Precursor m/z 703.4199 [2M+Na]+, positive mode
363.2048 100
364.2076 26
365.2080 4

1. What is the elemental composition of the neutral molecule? C21H28N2O2
2. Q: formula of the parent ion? C42H56N4NaO4+
3. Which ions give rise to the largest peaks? 363.2048 C21H28N2NaO2+
4. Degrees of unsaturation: 9
5. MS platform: Bruker timsTOF Pro 2
6. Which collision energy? 40 eV
7. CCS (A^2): 262.0
